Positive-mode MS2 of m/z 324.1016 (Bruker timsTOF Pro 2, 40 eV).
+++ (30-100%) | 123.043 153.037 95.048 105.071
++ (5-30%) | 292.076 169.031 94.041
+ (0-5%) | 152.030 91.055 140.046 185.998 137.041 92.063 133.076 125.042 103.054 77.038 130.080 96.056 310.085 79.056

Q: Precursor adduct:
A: [M+H]+
Q: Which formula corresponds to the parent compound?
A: C14H17N3O4S
Q: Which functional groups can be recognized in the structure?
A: ester; methoxy; aniline nitrogen; sulfonamide; benzene ring; pyrazole
Q: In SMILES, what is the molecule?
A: Cc1cc(S(=O)(=O)Nc2cc(C(=O)OC)nn2C)ccc1C
